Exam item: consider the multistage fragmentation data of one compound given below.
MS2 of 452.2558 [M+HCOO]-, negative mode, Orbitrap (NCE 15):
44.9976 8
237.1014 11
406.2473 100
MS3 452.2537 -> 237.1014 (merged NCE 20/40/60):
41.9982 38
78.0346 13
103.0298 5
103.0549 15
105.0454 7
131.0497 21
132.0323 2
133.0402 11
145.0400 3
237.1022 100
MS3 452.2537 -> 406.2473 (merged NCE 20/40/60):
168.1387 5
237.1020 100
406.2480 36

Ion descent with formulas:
C26H34N3O4- -(CH2O2)-> C25H32N3O2-
{"formula": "C25H33N3O2", "smiles": "CC(C)C1CCC(C(=O)NC(Cc2ccccc2)C(=O)NCc2cccnc2)CC1"}
